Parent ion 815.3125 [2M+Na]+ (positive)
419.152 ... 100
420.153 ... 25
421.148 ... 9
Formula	C21H24N4O2S
Groups	amide, benzene ring, pyrazole, thiazole
Smiles	CCc1ccc(-c2csc(NC(=O)c3cnn(C4CCOCC4)c3C)n2)cc1
Instrument	Bruker timsTOF Pro 2
Collision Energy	stepped 20/40/60 eV
Ccs	291.9
